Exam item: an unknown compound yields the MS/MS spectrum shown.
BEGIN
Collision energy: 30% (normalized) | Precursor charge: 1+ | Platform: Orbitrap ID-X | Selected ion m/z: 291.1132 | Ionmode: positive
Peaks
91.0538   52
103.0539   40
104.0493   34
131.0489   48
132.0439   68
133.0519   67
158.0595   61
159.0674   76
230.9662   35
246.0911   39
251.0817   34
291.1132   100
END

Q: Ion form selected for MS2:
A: [M+H-H2O]+
Q: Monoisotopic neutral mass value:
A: 308.1161
Q: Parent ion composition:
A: C18H15N2O2+
Q: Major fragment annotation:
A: 159.0674 C10H9NO+; 158.0595 C10H8NO+; 133.0519 C8H7NO+; 132.0439 C8H6NO+; 131.0489 C9H7O+; 104.0493 C7H6N+; 103.0539 C8H7+; 91.0538 C7H7+
Q: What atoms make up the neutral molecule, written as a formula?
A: C18H16N2O3
Q: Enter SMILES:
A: O(CC#C)c1ccccc1C=NNC(=O)C(O)c1ccccc1
